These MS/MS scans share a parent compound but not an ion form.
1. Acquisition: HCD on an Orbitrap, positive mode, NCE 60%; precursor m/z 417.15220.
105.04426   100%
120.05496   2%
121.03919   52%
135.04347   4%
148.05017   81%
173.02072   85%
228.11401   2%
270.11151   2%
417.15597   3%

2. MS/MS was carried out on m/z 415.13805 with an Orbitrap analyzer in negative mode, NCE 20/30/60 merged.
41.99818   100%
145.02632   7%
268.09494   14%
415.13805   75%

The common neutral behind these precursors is 416.1449 from 417.15220 as [M+H]+; 416.1453 from 415.13805 as [M-H]-.
Top-ranked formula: C21H19F3N4O2
Which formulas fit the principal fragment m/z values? from the [M-H]- precursor, 268.09494 C14H13F3NO-; 41.99818 CNO-
Putative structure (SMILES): O=C(NC1(c2nc(-c3ccncc3)no2)CCCCC1)c1ccc(C(F)(F)F)cc1
